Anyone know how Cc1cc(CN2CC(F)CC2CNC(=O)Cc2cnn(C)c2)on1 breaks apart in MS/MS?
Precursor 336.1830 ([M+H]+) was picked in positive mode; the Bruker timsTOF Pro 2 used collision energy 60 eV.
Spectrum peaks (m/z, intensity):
**over 30%** 95.061, 96.045
**5 to 30%** 94.066, 114.072, 82.066, 68.050, 102.072, 80.050
**up to 5%** 123.056, 108.081, 106.066, 93.058
Collision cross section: 180.8
